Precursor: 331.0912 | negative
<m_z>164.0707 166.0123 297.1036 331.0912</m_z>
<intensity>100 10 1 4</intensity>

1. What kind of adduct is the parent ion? [M-H]-
2. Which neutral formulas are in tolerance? C11H20Cl2F2N4O (+0.8 ppm), C17H17FN2O2S (-3.0 ppm), C14H19Cl2FN4 (+4.2 ppm), C17H14F6 (-4.5 ppm); 39 CHNOPSFCl formulas within 5 ppm
3. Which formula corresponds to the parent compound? C17H17FN2O2S
4. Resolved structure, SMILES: Fc1ccc(CNC(=S)Nc2ccc(C(=O)OCC)cc2)cc1
5. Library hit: ethyl 4-({[(4-fluorobenzyl)amino]carbothioyl}amino)benzoate
6. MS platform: Orbitrap ID-X
7. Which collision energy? 20% (normalized)
